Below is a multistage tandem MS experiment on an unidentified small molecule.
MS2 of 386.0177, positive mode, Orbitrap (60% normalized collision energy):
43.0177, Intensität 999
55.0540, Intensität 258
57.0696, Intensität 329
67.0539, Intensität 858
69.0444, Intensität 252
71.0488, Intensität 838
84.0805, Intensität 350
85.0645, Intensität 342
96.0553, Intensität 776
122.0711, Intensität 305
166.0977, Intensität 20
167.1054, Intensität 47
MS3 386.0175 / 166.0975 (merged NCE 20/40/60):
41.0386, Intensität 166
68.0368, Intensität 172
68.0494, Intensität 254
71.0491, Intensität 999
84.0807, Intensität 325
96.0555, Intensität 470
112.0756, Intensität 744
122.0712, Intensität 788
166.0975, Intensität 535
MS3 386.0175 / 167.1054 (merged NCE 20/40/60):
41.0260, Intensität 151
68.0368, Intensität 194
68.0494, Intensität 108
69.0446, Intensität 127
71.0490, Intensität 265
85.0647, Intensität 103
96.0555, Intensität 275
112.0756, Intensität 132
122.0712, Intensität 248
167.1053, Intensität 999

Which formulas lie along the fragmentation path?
C14H17BrN3O3S+, minus C6H5BrO2S gives C8H12N3O+
C14H17BrN3O3S+, minus C6H4BrO2S gives C8H13N3O+
Adduct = [M+H]+
Formula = C14H16BrN3O3S
Smiles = O=S(=O)(Nc1cnn(CC2CCCO2)c1)c1cccc(Br)c1
